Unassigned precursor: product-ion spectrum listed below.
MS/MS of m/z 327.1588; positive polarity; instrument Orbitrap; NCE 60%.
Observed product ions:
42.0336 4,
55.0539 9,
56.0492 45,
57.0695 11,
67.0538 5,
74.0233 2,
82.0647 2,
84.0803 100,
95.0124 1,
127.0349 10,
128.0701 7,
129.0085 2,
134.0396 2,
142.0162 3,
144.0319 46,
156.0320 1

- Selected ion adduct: [M+H]+
- What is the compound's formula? C15H23ClN4O2
- Inferred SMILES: CC(C)(C)OC(=O)N1CCC(N(C)c2ncc(Cl)cn2)CC1
